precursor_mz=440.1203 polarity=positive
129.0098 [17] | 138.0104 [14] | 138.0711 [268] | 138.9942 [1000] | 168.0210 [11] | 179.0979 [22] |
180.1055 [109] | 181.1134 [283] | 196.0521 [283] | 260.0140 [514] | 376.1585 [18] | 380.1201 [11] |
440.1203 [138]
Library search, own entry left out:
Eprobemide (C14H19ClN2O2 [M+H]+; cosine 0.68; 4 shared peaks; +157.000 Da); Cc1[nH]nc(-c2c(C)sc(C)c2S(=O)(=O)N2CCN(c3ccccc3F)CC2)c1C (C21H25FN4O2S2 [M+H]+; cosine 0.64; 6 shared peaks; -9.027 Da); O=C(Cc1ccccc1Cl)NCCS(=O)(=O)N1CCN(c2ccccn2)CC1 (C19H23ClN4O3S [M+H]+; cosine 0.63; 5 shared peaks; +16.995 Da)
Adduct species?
[M+H]+
Determine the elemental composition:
C20H23ClFN3O3S
What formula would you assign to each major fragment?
196.0521 C10H11ClNO+; 181.1134 C10H14FN2+; 138.9942 C7H4ClO+; 138.0711 C8H9FN+
Calc. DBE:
10
What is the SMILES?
O=C(NCCCS(=O)(=O)N1CCN(c2ccc(F)cc2)CC1)c1ccc(Cl)cc1
Instrument:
Orbitrap ID-X
Energy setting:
stepped or merged NCE 20/30/60
